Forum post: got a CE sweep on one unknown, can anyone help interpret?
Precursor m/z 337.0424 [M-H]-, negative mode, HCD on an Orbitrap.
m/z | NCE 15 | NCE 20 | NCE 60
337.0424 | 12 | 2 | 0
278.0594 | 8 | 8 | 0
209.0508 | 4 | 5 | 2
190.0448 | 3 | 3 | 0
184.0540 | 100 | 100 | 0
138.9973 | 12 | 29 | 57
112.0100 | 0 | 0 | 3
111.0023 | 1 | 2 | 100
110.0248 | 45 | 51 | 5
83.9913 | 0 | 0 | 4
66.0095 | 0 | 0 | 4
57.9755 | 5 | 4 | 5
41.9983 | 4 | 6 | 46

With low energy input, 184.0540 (C7H10N3OS-) is the prominent product ion; with high energy input, 111.0023 (C4H3N2S-) is.
1. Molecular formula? C13H14N4O3S2
2. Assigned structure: Cc1nc(NC(=S)NC(=O)c2ccco2)sc1C(=O)N(C)C
